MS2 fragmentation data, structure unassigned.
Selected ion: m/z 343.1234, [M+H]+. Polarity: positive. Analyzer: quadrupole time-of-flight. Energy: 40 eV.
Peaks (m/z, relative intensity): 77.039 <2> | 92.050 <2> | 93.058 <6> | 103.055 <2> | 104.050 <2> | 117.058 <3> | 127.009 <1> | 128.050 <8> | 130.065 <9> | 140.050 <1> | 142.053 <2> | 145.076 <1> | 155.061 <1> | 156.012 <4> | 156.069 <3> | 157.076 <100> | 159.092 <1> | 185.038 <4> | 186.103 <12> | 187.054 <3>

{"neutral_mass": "342.1150", "precursor_ion": "C17H19N4O2S+", "fragments": "186.103 C11H12N3+, 157.076 C10H9N2+, 156.012 C6H6NO2S+, 128.050 C9H6N+, 93.058 C6H7N+", "formula": "C17H18N4O2S", "rdbe": "11", "groups": "sulfonamide, benzene ring, pyridine, pyrazole", "smiles": "n1(-c2ccccc2)cc(CN(C)S(=O)(=O)c2cnccc2C)cn1", "name": "N,4-dimethyl-N-[(1-phenyl-1H-pyrazol-4-yl)methyl]pyridine-3-sulfonamide"}
